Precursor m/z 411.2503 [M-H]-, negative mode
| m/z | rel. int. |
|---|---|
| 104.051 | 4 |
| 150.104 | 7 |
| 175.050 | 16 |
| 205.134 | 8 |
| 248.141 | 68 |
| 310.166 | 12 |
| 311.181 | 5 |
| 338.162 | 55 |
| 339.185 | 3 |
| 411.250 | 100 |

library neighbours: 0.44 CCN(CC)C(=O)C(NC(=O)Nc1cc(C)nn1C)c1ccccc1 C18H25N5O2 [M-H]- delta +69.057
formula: C22H32N6O2
precursor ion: C22H31N6O2-
smiles: CCN(CC)C(=O)C(NC(=O)NCCc1nnc2n1CCCCC2)c1ccccc1
instrument: Bruker timsTOF Pro 2
collision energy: stepped 20/40/60 eV
ccs: 203.0
